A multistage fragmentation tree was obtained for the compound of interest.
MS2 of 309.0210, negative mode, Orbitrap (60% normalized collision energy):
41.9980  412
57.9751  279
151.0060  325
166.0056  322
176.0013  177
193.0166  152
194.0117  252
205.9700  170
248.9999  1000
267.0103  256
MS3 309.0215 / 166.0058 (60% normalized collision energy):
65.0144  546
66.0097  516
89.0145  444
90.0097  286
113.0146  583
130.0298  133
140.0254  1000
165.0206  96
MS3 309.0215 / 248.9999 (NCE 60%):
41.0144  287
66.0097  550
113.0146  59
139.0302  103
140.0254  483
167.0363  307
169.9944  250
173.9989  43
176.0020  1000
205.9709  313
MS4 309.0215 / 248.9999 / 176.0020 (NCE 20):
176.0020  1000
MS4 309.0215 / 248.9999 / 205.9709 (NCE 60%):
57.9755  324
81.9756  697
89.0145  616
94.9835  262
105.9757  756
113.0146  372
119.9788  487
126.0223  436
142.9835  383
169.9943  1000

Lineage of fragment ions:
C12H10ClN4O2S-, minus C4H5N3OS gives C8H5ClNO-
C12H10ClN4O2S-, minus C2H4O2 gives C10H6ClN4S-, minus C2H3NS gives C8H3ClN3-
C12H10ClN4O2S-, minus C2H4O2 gives C10H6ClN4S-, minus CH3N2 gives C9H3ClN2S-
Precursor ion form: [M-H]-. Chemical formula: C12H11ClN4O2S. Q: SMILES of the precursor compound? CSc1nc(=O)c(-c2cc(Cl)ccc2NC(C)=O)n[nH]1.
